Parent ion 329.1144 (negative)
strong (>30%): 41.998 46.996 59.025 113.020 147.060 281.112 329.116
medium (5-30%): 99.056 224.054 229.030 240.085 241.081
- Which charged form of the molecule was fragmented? [M-H]-
- Enter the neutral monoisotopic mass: 330.1214
- What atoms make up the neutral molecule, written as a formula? C15H20F2N2O2S
- Which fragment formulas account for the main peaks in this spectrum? 281.112 C14H18FN2OS-; 147.060 C5H11N2OS-; 113.020 C6H3F2-; 99.056 C4H7N2O-; 59.025 CH3N2O-; 46.996 CH3S-; 41.998 CNO-
- List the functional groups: urea; thioether; benzene ring; aryl fluoride
- Give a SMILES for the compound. CSCC(C)NC(=O)NC1CCOC1c1ccc(F)c(F)c1
- Compound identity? rac-1-[(2R,3S)-2-(3,4-difluorophenyl)oxolan-3-yl]-3-[1-(methylsulfanyl)propan-2-yl]urea
- Instrument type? Orbitrap ID-X
- Which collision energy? merged NCE 15/20/60
